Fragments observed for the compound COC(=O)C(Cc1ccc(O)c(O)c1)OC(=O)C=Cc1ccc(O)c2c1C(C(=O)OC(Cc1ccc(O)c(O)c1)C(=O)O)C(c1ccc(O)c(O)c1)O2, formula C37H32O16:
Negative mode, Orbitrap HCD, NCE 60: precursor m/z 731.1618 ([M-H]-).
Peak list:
185.0235:100[C11H5O3-] 109.0289:94[C6H5O2-] 293.0447:74[C17H9O5-] 321.0396:73[C18H9O6-] 295.0604:59[C17H11O5-] 249.0548:59[C16H9O3-] 277.0497:48[C17H9O4-] 279.0289:37[C16H7O5-]
